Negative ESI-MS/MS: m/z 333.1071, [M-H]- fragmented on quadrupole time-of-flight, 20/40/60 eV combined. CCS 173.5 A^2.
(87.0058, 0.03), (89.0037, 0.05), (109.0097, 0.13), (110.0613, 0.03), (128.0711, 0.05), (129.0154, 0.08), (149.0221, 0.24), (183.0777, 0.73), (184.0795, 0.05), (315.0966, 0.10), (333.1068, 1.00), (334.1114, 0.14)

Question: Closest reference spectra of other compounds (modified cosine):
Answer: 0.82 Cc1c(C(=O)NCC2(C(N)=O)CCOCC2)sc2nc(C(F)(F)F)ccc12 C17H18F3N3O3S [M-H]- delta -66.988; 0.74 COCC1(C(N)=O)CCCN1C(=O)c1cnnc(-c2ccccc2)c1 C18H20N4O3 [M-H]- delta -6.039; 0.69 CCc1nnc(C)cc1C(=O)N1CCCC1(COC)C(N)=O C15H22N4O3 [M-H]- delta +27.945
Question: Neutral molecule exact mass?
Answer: 334.1140
Question: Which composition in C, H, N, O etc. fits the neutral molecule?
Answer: C14H17F3N2O4
Question: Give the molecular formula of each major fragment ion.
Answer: 315.0966 C14H14F3N2O3-; 183.0777 C8H11N2O3-; 149.0221 C6H4F3O-; 129.0154 C6H3F2O-; 128.0711 C6H10NO2-; 110.0613 C6H8NO-; 109.0097 C6H2FO-; 89.0037 C6HO-
Question: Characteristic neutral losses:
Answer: H2O (water) to 315.0966
Question: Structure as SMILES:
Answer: Cc1cc(C(=O)NCC2(C(N)=O)CCOCC2)c(C(F)(F)F)o1
